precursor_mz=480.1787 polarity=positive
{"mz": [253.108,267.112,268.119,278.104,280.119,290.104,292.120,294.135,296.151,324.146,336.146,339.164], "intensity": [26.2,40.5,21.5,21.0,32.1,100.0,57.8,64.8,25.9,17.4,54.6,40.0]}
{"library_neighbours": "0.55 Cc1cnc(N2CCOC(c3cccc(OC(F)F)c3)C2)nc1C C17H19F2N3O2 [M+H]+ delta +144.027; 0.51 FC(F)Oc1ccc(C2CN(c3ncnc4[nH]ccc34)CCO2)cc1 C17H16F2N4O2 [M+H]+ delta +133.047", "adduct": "[M+H]+", "formula": "C25H26ClN5O3", "precursor_ion": "C25H27ClN5O3+", "fragments": "336.146 C18H18N5O2+, 294.135 C16H16N5O+, 280.119 C15H14N5O+", "smiles": "Cc1cc(N2CCOCC2)cc2[nH]c(-c3c(NCC(O)c4cccc(Cl)c4)cc[nH]c3=O)nc12", "instrument": "Orbitrap ID-X", "collision_energy": "60% (normalized)"}
